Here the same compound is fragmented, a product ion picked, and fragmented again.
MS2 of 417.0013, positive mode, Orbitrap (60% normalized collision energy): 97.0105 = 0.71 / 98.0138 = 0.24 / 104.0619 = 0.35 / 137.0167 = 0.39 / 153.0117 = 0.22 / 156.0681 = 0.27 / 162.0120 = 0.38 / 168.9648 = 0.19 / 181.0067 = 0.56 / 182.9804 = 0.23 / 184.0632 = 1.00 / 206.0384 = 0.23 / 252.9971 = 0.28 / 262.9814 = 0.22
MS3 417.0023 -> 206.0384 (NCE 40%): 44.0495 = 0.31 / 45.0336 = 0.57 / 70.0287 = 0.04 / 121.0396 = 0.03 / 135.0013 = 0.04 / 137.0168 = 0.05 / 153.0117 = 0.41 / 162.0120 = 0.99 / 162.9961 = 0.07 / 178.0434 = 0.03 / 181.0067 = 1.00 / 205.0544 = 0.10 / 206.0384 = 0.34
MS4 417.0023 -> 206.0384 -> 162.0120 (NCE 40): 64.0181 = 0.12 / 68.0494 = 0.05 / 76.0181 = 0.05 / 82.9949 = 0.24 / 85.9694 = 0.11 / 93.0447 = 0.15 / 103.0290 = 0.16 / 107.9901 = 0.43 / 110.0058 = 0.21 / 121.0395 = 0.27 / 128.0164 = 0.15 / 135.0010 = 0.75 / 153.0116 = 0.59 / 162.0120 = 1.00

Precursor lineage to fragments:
C17H14BrN4O2S+ -(C8H6BrNO)-> C9H8N3OS+ -(C2H4O)-> C7H4N3S+
Selected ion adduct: [M+H]+. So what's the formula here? C17H13BrN4O2S. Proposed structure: O=C1NCCN(C(=O)c2nc3cccnc3s2)C1c1cccc(Br)c1.
